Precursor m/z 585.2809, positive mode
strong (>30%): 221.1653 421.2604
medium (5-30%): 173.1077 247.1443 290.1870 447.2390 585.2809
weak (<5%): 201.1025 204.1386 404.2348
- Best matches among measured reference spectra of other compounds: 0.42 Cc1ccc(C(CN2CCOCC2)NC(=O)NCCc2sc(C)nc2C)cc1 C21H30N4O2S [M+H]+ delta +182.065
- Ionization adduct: [M+H]+
- Which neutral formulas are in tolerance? C27H51Cl2N2O3PS (+0.2 ppm), C28H48F3O3PS2 (+0.3 ppm), C17H43ClFN10O7P (+1.7 ppm), C32H36N6O5 (-1.9 ppm), C21H46FN2O13P (+2.5 ppm); 235 CHNOPSFCl formulas within 5 ppm
- Elemental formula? C32H36N6O5
- Ion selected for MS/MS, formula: C32H37N6O5+
- Sum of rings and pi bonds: 18
- Putative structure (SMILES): COc1ccc(C2(CNC(=O)C(C)(Cc3c[nH]c4ccccc34)NC(=O)Nc3ccc([N+](=O)[O-])cc3)CCCCC2)nc1
- Instrument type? Orbitrap ID-X
- Collision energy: NCE 20
